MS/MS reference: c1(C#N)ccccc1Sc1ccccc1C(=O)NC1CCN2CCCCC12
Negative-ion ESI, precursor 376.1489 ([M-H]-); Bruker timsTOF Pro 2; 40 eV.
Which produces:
(240.152, 0.84),
(118.030, 1.00) "C7H4NO-",
(117.044, 0.26),
(102.035, 0.16) "C7H4N-"
